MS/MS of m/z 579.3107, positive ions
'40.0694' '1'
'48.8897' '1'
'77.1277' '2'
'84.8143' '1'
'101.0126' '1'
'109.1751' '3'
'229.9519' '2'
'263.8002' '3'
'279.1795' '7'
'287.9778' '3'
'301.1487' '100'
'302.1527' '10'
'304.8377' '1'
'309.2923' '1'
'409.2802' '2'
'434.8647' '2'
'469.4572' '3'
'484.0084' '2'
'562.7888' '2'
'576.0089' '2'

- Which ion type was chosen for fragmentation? [2M+Na]+
- Predicted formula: C13H21F3N2O
- Structure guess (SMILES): C1(NC(=O)CN2CCC(C(F)(F)F)C(C)(C)C2)CC1
- Can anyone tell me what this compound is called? N-cyclopropyl-2-[3,3-dimethyl-4-(trifluoromethyl)piperidin-1-yl]acetamide
- Which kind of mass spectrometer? Bruker timsTOF Pro 2
- CE: 40 eV
- CCS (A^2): 228.9
